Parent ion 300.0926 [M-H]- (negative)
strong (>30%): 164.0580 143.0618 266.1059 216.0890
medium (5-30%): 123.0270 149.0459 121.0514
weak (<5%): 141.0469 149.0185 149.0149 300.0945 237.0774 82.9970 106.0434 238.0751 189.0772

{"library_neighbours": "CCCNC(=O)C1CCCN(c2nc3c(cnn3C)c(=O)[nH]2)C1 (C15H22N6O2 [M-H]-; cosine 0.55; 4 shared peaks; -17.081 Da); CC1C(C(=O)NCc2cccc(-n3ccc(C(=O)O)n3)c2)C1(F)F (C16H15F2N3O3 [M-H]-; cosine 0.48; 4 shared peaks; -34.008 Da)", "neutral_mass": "301.0997", "formula": "C14H15N5OS", "fragments": "216.0890 C10H10N5O-; 164.0580 C6H6N5O-; 123.0270 C7H7S-", "rdbe": "10", "smiles": "c1csc(C2CCCN2c2nc3c(cnn3C)c(=O)[nH]2)c1", "instrument": "Bruker timsTOF Pro 2", "collision_energy": "40 eV", "ccs": "172.8"}
